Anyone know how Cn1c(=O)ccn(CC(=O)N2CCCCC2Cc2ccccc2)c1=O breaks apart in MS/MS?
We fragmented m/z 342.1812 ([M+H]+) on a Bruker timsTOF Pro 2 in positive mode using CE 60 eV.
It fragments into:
major (over 30%): [82.0284]
moderate (5 to 30%): [91.0526, 117.0703]
minor (up to 5%): [117.0656, 139.0507, 140.0358]
